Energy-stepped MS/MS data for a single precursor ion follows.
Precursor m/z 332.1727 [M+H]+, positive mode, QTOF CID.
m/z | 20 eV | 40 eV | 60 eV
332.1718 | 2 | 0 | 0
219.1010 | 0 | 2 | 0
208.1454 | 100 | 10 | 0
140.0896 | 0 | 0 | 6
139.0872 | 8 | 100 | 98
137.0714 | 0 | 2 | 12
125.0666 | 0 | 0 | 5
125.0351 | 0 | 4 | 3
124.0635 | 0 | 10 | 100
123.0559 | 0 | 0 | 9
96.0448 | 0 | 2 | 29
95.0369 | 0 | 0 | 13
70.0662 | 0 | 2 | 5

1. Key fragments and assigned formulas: 208.1454 C11H18N3O+, 139.0872 C7H11N2O+, 137.0714 C7H9N2O+, 96.0448 C5H6NO+
2. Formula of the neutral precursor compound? C16H21N5O3
3. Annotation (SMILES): Cc1conc1NC(=O)N1CCC(Oc2cccnc2N(C)C)C1
